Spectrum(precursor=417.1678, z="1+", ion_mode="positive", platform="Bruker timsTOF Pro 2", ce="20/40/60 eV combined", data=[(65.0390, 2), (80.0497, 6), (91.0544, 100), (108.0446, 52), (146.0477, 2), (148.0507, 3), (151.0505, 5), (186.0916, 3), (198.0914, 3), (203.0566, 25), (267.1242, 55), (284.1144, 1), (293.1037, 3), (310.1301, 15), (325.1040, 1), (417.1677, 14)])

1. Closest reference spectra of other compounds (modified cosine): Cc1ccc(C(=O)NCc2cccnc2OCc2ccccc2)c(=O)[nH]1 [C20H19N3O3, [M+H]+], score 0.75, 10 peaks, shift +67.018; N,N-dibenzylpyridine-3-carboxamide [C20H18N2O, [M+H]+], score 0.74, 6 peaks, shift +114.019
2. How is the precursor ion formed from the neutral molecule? [M+H]+
3. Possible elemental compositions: C24H23F3O3 (+1.4 ppm), C22H20N6O3 (+2.0 ppm), C20H17FN10 (-4.0 ppm), C21H27F3O3S (-6.7 ppm), C11H26Cl2N10O3 (+9.3 ppm); 162 CHNOPSFCl formulas within 10 ppm
4. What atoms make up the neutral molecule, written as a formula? C22H20N6O3
5. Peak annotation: 203.0566 C9H7N4O2+; 186.0916 C12H12NO+; 151.0505 C7H7N2O2+; 108.0446 C6H6NO+; 91.0544 C7H7+; 80.0497 C5H6N+
6. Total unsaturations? 16
7. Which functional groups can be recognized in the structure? amide, benzene ring, pyridine, pyrazole
8. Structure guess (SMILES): Cc1c(C(=O)NCc2cccnc2OCc2ccccc2)cnn1-c1ccc(=O)[nH]n1
